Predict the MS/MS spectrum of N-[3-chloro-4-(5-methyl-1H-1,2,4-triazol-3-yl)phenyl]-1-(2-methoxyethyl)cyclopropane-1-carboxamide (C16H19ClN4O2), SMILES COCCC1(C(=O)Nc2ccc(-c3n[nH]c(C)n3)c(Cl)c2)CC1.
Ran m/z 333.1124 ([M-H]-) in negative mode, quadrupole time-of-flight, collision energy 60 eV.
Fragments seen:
**Large (above 30% of base peak)** 115.031
**Medium (5-30%)** 197.046	170.061	102.035	156.056	129.033	143.026	209.084
Collision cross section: 185.1
